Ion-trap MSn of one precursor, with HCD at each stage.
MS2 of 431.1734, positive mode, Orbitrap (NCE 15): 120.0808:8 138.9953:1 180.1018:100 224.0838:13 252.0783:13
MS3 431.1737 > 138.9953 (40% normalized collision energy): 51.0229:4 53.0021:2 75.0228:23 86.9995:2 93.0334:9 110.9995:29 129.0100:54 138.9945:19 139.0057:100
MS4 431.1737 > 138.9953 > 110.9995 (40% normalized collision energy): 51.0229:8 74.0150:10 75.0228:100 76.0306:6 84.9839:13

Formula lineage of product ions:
C23H28ClN2O4+ -(C16H24N2O3)-> C7H4ClO+ -(CO)-> C6H4Cl+
- Name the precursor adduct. [M+H]+
- Identify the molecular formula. C23H27ClN2O4
- So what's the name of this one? methyl N-((4-chlorophenyl)carbonyl)leucylphenylalaninate
- 2D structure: COC(=O)C(Cc1ccccc1)NC(=O)C(CC(C)C)NC(=O)c1ccc(Cl)cc1
